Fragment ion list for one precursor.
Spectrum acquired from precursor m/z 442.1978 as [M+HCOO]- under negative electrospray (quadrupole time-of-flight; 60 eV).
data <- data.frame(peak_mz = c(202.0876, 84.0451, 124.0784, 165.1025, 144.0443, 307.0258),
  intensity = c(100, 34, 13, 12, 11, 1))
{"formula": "C22H27N3O4", "smiles": "CCCCN1C(=O)c2ccc(C(=O)N3CCC(NC(=O)C4CC4)CC3)cc2C1=O"}
